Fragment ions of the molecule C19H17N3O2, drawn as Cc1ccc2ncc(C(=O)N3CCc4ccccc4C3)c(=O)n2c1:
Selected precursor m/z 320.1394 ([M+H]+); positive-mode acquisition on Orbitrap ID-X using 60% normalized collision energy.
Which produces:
Big peaks (>30%): 110.0599,119.0603 [C7H7N2+],132.0806 [C9H10N+],161.0708 [C9H9N2O+]
Mid-size peaks (5-30%): 133.0758 [C8H9N2+],137.0708,187.0502 [C10H7N2O2+],189.0658 [C10H9N2O2+]
Small peaks (<5%): 92.0495,105.0698 [C8H9+]
